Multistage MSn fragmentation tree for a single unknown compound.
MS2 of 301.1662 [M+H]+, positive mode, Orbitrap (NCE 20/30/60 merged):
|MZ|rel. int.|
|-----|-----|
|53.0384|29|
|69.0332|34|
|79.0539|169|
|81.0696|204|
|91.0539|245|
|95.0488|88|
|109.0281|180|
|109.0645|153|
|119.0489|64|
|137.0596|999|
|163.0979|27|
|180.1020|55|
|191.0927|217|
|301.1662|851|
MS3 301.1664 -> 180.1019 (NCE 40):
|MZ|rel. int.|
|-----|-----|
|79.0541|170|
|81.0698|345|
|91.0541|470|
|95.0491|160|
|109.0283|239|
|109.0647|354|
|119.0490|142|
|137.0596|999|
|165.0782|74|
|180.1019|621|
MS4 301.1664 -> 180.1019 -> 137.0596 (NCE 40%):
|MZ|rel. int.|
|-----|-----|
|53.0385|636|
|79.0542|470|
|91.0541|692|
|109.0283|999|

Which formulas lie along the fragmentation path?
C16H21N4O2+ -(C6H7N3)-> C10H14NO2+ -(C2H5N)-> C8H9O2+
Formula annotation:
C16H20N4O2
Putative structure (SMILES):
CC(C)c1ccoc1C(=O)N1CCN(c2cccnn2)CC1
